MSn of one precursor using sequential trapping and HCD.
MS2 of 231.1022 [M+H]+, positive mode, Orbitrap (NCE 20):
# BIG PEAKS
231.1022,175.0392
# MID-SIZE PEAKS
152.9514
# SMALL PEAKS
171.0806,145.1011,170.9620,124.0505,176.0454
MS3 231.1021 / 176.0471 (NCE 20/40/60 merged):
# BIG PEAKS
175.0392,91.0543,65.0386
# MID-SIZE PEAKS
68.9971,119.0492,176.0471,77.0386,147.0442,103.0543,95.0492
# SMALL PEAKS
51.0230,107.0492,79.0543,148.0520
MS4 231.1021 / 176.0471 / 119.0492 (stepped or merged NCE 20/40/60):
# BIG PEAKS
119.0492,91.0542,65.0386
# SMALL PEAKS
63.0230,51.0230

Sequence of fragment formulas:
C14H15O3+, minus C4H7 gives C10H8O3+, minus C2HO2 gives C8H7O+
What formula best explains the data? C14H14O3
Which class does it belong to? Phenylpropanoids and polyketides > Coumarins and derivatives > Hydroxycoumarins
Biosynthesis-based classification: Shikimates and Phenylpropanoids > Coumarins > Simple coumarins
Connectivity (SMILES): c1cc2cc(CC=C(C)C)c(O)cc2oc1=O
Name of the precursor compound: Demethylsuberosin
Biological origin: Angelica gigas, Brosimum rubescens, Citrus sulcata, Citrus medica and others
